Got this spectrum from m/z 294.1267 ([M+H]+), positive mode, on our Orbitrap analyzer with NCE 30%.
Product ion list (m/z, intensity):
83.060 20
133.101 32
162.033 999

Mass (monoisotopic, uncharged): 293.1198
Give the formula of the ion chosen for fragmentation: C14H20N3O2S+
Assign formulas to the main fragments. 162.033 C4H8N3O2S+; 133.101 C10H13+
Give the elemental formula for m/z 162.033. C4H8N3O2S+
Loss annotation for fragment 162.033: C10H12
Which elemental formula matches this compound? C14H19N3O2S
rdbe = 7
Q: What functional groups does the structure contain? sulfonamide; benzene ring; imidazole
Tentative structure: Cc1cc(C)cc(C(C)NS(=O)(=O)c2cn(C)cn2)c1
